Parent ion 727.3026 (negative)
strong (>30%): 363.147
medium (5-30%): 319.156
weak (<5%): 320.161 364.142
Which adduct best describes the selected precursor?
[2M-H]-
Provide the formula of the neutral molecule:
C20H20N4O3
Which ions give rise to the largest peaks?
363.147 C20H19N4O3-
Instrument:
Bruker timsTOF Pro 2
Energy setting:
40 eV
CCS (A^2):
210.7
